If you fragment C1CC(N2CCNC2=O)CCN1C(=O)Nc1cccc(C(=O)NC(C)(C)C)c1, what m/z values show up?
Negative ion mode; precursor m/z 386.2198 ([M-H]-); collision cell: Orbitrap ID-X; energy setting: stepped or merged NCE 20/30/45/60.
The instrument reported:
strong (>30%): 41.9981 [CNO-] 168.1136 [C8H14N3O-] 217.0977 [C12H13N2O2-] 386.2197 [C20H28N5O3-]
medium (5-30%): 85.0403 [C3H5N2O-] 92.0501 [C6H6N-] 118.0294 [C7H4NO-] 340.1665 [C19H22N3O3-]
weak (<5%): 44.9977 170.0968 191.1184 [C11H15N2O-]
